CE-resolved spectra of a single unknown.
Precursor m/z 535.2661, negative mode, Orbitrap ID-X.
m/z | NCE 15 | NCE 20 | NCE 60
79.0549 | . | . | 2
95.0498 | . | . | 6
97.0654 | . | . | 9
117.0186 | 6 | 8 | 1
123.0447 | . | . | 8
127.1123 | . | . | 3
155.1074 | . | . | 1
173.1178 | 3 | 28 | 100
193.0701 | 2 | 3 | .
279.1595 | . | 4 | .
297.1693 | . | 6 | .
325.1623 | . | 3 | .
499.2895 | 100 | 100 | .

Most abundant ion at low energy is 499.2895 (C26H43O9-); at high energy it is 173.1178 (C9H17O3-).
ADDUCT: [M+Cl]-
FRAGMENTS: 499.2895 C26H43O9-; 173.1178 C9H17O3-
FORMULA: C26H44O9
CLASS: Fatty acids and conjugates
SMILES: O1CC(CC2OC2C(C)C(C)O)C(O)C(O)C1CC(C)=CC(=O)OCCCCCCCCC(=O)O
NAME: Mupirocin
MAIN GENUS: Pseudomonas
